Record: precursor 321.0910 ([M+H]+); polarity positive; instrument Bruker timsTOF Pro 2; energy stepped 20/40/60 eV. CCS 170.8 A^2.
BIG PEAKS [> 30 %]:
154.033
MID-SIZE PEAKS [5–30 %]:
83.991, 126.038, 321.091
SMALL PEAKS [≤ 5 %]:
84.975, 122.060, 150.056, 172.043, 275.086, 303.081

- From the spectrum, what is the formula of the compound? C15H16N2O4S
- Give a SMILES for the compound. CC(C)c1nc(C(=O)Nc2cccc(OCC(=O)O)c2)cs1
